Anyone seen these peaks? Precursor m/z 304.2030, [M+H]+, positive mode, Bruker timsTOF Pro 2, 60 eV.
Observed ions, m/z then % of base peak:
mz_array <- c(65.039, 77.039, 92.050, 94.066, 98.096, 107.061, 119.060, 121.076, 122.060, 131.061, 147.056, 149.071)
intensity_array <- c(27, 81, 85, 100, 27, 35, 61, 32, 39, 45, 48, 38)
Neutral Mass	303.1947
Precursor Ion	C17H26N3O2+
Fragments	147.056 C8H7N2O+, 131.061 C8H7N2+, 119.060 C7H7N2+, 94.066 C6H8N+, 92.050 C6H6N+
Formula	C17H25N3O2
Groups	amide; alcohol; piperidine; pyrimidine
Smiles	CC(C)C1(CO)CCCN(C(=O)c2cncnc2C2CC2)C1
